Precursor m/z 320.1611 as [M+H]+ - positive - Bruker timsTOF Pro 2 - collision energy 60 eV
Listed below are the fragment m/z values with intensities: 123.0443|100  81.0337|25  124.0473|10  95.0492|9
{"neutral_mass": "319.1532", "precursor_ion": "C16H22N3O4+", "fragments": "123.0443 C7H7O2+, 95.0492 C6H7O+, 81.0337 C5H5O+", "formula": "C16H21N3O4", "rdbe": "8", "groups": "amide, morpholine, furan", "smiles": "Cc1cc(C(=O)N2CCOCC2c2nnc(C(C)C)o2)c(C)o1", "name": "4-(2,5-dimethylfuran-3-carbonyl)-3-[5-(propan-2-yl)-1,3,4-oxadiazol-2-yl]morpholine"}
